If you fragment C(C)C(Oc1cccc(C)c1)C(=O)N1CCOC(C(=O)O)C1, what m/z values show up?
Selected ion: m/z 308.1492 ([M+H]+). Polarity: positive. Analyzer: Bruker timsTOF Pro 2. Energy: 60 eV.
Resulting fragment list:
Mass,Height,ion
65.039,4.3,C5H5+
77.039,13.7,C6H5+
79.055,4.8,C6H7+
84.045,4.7,C4H6NO+
86.061,53.3,C4H8NO+
91.055,100.0,C7H7+
93.070,6.9,C7H9+
105.070,3.0,C8H9+
107.050,5.4,C7H7O+
109.065,5.6,C7H9O+
121.065,36.4,C8H9O+
132.066,5.5,C5H10NO3+
Collision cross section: 171.0
